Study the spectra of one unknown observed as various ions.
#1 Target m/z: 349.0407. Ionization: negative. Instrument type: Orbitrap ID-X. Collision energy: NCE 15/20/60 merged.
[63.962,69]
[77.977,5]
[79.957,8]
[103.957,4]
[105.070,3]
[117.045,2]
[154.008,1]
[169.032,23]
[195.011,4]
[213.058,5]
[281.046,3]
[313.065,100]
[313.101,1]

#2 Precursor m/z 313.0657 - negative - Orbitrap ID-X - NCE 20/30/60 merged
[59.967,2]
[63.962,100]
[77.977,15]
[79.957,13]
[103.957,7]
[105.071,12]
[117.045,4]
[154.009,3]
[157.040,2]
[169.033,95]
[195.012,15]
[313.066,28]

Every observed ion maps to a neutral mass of 314.0713 from 349.0407 as [M+Cl]-, 314.0730 from 313.0657 as [M-H]-.
- What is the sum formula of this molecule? C16H14N2O3S
- Fragment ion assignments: from the [M-H]- precursor, 195.012 C9H7O3S-; 169.033 C8H9O2S-; 79.957 O3S-; 77.977 CH2O2S-; 63.962 O2S-
- Assigned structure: N#Cc1ccc(NC(=O)CS(=O)(=O)Cc2ccccc2)cc1
